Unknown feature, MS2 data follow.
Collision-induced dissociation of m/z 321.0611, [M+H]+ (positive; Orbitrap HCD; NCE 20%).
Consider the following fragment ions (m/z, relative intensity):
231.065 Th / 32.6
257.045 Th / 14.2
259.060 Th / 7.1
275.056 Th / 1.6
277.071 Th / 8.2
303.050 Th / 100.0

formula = C15H12O8
smiles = COc1cc(O)c(C(=O)O)c(-c2c(C)cc(C(=O)O)oc2=O)c1
name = alternarian acid
main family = Pleosporaceae
